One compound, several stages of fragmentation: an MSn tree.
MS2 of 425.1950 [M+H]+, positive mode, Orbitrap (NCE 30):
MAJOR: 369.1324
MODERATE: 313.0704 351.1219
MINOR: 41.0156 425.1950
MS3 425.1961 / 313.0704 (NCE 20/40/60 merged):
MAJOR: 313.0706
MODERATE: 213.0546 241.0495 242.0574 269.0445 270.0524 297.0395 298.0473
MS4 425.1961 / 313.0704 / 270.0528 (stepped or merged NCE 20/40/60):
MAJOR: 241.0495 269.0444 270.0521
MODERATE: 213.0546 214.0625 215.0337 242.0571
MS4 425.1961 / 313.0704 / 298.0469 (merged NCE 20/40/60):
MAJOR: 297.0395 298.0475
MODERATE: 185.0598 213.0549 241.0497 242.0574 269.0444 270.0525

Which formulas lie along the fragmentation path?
C25H29O6+, minus C8H16 gives C17H13O6+, minus C2H3O gives C15H10O5+
C25H29O6+, minus C8H16 gives C17H13O6+, minus CH3 gives C16H10O6+
Question: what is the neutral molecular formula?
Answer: C25H28O6
Question: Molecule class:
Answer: Benzopyrans
Question: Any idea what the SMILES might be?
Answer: COc1cc2oc3cc(O)c(CC=C(C)C)c(O)c3c(=O)c2c(CC=C(C)C)c1OC
Question: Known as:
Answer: Cowaxanthone B
